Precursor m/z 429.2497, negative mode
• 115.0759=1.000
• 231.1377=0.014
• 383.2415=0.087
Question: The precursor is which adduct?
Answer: [M+HCOO]-
Question: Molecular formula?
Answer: C21H36O6
Question: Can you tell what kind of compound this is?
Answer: Fatty Acyls / Fatty acid esters
Question: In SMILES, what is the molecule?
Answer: CCCCCC(=O)OC1C=C(CO)C(O)(CO)C2(C)C(O)CCC(C)(C)C12
Question: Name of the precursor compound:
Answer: Nanangenine G
Question: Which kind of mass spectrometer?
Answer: Orbitrap ID-X
Question: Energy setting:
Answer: NCE 20
